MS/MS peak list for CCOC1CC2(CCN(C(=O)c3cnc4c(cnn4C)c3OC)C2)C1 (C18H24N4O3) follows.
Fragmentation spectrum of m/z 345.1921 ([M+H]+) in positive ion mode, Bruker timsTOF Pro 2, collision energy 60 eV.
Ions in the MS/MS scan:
minor: [122.0717	134.0719]
moderate: [77.0393	91.0551	92.0376	105.0456	119.0483	120.0322	147.0434	160.0517	162.0667	174.0305	192.0775]
major: [132.0562	175.0381	190.0617]
